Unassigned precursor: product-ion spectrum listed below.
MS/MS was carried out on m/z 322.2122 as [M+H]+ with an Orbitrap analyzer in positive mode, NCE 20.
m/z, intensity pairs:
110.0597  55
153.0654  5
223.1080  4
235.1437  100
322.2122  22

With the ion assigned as [M+H]+, the free molecule has mass 322.2122 - 1.0073 = 321.2049.
A 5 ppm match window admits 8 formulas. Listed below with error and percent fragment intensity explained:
C17H27N3O3 -1.0 ppm, 100%
C11H28N7O2P +2.2 ppm, 95%
C10H27N9OS -3.1 ppm, 97%
C10H24FN9O2 +3.8 ppm, 95%
C17H27N3O3 (-1.0 ppm, RDBE 6) gives the best fit to the product ions.
Fragment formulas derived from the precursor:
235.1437 C13H19N2O2+, loss of morpholine (C4H9NO)
223.1080 C11H15N2O3+, loss of C6H13N
153.0654 C7H9N2O2+, loss of C10H19NO
110.0597 C6H8NO+, loss of C11H20N2O2
Product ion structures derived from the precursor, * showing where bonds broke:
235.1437 *C(CNC(=O)NC1CCCCC1)c1ccco1
223.1080 *C(=O)NCC(c1ccco1)N1CCOCC1
153.0654 *NC(=O)NCC(*)c1ccco1
110.0597 *NCC(*)c1ccco1
With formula C17H27N3O3, the structure that explains the spectrum is O=C(NCC(c1ccco1)N1CCOCC1)NC1CCCCC1.
